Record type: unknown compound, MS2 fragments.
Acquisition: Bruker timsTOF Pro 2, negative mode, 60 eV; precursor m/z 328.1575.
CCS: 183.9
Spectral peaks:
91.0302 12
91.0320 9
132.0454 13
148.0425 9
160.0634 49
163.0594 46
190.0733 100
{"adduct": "[M-H]-", "formula": "C17H20FN5O", "smiles": "COCc1cc(NCC(C)(C)c2ccc(F)cc2)n2ncnc2n1"}
